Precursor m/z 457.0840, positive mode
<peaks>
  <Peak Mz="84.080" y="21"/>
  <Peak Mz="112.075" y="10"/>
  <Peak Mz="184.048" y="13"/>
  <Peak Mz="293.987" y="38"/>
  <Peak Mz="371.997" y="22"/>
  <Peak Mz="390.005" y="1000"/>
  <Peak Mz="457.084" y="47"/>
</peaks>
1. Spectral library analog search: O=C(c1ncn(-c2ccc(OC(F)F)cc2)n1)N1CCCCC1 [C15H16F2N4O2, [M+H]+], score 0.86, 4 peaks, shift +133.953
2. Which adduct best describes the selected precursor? [M+H]+
3. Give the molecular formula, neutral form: C19H20BrF3N4O
4. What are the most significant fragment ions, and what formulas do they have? 390.005 C17H11BrF2N3O+
5. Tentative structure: O=C(c1cc2n(n1)C(C(F)(F)F)CC(c1ccc(Br)cc1)N2)N1CCCCC1
6. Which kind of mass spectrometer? Orbitrap ID-X
7. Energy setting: 45% (normalized)
